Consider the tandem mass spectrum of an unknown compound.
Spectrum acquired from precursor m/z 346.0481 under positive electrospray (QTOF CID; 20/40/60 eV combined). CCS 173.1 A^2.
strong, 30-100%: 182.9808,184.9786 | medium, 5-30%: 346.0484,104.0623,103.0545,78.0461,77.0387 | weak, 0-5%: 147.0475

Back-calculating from [M+H]+, 346.0481 - 1.0073 yields a neutral mass of 345.0408 Da.
Allowing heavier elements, C14H20BrNO2S fits at +2.9 ppm (RDBE 5).
Fragment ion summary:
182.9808 C8H8Br+, loss of C6H13NO2S
104.0623 C8H8+, loss of C6H13BrNO2S
103.0545 C8H7+, loss of C6H14BrNO2S
78.0461 C6H6+, loss of C8H15BrNO2S
77.0387 C6H5+, loss of C8H16BrNO2S; phenyl
Result: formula C14H20BrNO2S, SMILES Cc1cc(CNCC2(CS(C)(=O)=O)CC2)ccc1Br
